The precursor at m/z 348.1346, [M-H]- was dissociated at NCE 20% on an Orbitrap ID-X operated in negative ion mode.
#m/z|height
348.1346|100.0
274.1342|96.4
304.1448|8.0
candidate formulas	C17H23ClF3NO (-0.4 ppm), C15H19F4N3O2 (+1.5 ppm), C20H19N3O3 (-2.2 ppm), C14H24ClN3O5 (+4.1 ppm), C14H25Cl2N5O (-5.0 ppm); 33 CHNOPSFCl formulas within 5 ppm
formula	C20H19N3O3
neutral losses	CO2 (carbon dioxide) to 304.1448
groups	carboxylic acid; benzene ring; pyridine; pyrazole
smiles	O=C(O)C1CCOC1c1cncc(-c2cccc(Cn3cccn3)c2)c1
name	rac-(2R,3R)-2-(5-{3-[(1H-pyrazol-1-yl)methyl]phenyl}pyridin-3-yl)oxolane-3-carboxylic acid
